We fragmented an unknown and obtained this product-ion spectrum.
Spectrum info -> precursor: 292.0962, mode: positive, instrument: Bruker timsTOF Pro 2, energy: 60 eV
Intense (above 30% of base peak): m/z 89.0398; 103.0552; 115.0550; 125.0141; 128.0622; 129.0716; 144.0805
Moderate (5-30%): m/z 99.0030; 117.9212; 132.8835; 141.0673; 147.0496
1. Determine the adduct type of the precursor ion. [M+H]+
2. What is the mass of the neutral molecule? 291.0887
3. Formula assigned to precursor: C13H15ClN5O+
4. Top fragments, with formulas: 144.0805 C10H10N+, 129.0716 C10H9+, 128.0622 C10H8+, 115.0550 C9H7+, 103.0552 C8H7+, 89.0398 C7H5+
5. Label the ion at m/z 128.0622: C10H8+
6. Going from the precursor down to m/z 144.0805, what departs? C3H5ClN4O
7. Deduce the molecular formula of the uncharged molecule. C13H14ClN5O
8. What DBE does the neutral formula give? 9
9. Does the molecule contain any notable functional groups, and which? amide, benzene ring, aryl chloride
10. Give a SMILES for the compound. O=C(Cn1cnnn1)N1CC(Cc2ccccc2Cl)C1
11. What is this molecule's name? 1-{3-[(2-chlorophenyl)methyl]azetidin-1-yl}-2-(1H-1,2,3,4-tetrazol-1-yl)ethan-1-one
